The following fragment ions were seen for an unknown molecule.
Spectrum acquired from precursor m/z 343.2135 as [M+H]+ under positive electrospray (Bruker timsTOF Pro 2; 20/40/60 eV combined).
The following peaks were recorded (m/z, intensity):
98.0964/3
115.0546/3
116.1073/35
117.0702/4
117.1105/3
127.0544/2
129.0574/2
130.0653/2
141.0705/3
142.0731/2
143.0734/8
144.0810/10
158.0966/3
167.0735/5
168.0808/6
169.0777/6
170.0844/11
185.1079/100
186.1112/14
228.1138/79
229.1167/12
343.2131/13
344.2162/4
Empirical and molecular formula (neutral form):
C19H26N4O2
Key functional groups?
alcohol; urea; benzene ring; piperidine; pyrazole
Annotated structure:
Cc1cc(C)n(-c2ccccc2CNC(=O)N2CCCC(CO)C2)n1
Compound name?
N-{[2-(3,5-dimethyl-1H-pyrazol-1-yl)phenyl]methyl}-3-(hydroxymethyl)piperidine-1-carboxamide
